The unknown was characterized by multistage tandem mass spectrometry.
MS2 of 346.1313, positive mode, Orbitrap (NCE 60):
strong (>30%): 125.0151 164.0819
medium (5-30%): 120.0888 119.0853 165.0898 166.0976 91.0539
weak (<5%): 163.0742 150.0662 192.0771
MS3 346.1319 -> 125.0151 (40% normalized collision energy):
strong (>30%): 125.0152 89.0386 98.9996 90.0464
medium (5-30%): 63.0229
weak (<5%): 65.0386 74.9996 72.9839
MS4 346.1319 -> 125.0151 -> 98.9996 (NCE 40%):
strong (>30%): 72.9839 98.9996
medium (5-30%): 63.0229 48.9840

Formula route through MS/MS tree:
C18H21ClN3O2+ -(C11H15N3O2)-> C7H6Cl+ -(C2H2)-> C5H4Cl+
Question: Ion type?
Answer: [M+H]+
Question: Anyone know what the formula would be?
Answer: C18H20ClN3O2
Question: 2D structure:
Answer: CC(Cc1cccc(Cl)c1)C(=O)N1CCc2nn(C)c(=O)cc2C1
